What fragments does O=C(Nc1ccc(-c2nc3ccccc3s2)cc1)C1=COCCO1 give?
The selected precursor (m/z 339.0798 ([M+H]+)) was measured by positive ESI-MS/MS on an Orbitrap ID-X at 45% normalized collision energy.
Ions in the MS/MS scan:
113.0232	6
225.0484	3
226.0560	29
227.0638	10
228.0478	13
253.0429	28
255.0585	55
283.0535	100
311.0484	80
339.0797	10
